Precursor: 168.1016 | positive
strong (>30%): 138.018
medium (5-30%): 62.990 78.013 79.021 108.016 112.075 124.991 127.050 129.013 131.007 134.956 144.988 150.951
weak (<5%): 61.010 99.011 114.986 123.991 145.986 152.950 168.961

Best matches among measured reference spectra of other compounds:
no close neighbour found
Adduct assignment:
[M+H-H2O]+
Which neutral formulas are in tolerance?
C9H15NO3 (-1.6 ppm)
Proposed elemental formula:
C9H15NO3
Instrument:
Orbitrap ID-X
Energy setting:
NCE 15
